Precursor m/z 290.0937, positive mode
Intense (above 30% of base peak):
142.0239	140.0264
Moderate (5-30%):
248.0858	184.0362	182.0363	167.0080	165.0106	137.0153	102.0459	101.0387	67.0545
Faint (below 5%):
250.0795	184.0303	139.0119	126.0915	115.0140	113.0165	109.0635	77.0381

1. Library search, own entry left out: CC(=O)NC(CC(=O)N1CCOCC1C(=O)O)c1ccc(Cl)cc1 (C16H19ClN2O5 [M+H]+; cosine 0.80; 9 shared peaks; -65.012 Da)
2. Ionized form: [M+H-CH3OH]+
3. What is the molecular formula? C17H20ClNO3
4. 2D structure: COC(=O)CC(NC(=O)CC1C=CCC1)c1ccccc1Cl
5. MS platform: Bruker timsTOF Pro 2
6. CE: 20/40/60 eV combined
7. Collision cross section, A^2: 160.2
